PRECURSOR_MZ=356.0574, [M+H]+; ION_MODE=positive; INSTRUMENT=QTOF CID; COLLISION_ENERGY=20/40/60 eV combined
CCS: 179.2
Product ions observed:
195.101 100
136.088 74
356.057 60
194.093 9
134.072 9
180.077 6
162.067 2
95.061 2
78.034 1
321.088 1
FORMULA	C15H15Cl2N3O3
SMILES	COC(=O)C1CCn2c(COc3ccc(Cl)cc3Cl)nnc2C1
